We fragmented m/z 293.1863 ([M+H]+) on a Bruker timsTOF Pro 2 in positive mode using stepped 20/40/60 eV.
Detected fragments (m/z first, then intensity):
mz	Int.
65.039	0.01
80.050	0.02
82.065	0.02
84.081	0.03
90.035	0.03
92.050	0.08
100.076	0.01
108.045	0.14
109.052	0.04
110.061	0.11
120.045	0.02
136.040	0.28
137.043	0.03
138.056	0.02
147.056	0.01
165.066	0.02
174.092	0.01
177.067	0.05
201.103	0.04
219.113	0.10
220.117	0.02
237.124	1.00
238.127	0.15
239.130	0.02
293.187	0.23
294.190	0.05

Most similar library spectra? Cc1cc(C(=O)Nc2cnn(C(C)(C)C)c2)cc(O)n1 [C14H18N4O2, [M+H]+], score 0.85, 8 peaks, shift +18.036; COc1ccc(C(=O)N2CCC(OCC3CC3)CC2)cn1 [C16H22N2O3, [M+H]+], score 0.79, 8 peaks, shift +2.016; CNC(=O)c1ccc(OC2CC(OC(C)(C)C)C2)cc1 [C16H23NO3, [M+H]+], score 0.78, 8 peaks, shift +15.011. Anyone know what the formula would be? C16H24N2O3. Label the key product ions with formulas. 237.124 C12H17N2O3+; 136.040 C7H6NO2+; 108.045 C6H6NO+. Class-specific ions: 84.081 = tetrahydropyridinium (piperidine type). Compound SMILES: c1c(C(=O)N2CCC(OC(C)(C)C)CC2)cc(C)nc1O.
